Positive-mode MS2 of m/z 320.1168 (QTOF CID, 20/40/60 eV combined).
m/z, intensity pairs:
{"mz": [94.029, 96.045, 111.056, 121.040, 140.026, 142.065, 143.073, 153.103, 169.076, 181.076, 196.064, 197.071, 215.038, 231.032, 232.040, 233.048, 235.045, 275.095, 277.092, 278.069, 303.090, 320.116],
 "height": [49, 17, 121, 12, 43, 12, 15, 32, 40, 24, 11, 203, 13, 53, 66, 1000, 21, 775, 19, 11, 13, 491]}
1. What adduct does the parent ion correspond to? [M+H]+
2. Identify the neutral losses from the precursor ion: CH3NO (formamide (or NH3 + CO)) to 275.095
3. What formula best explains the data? C16H18ClN3O2
4. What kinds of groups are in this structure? amide, primary amine, benzene ring, pyridine, aryl chloride
5. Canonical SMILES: CCCOc1cncc(NC(=O)C(N)c2cccc(Cl)c2)c1
6. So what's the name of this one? 2-amino-2-(3-chlorophenyl)-N-(5-propoxypyridin-3-yl)acetamide
